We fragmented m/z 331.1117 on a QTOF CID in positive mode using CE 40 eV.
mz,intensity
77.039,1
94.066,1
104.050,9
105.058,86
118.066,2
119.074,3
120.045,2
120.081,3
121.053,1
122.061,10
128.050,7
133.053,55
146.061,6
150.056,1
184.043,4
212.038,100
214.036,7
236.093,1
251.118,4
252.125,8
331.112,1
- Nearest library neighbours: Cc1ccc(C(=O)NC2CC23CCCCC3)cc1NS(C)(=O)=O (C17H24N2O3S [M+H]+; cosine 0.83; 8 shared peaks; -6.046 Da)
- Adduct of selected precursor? [M+H]+
- Write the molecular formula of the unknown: C17H18N2O3S
- Which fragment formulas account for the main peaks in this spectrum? 252.125 C16H16N2O+, 251.118 C16H15N2O+, 212.038 C9H10NO3S+, 146.061 C9H8NO+, 133.053 C8H7NO+, 128.050 C9H6N+, 105.058 C7H7N+, 104.050 C7H6N+
- Propose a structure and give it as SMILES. Cc1ccc(C(=O)N2CCc3ccccc32)cc1NS(C)(=O)=O
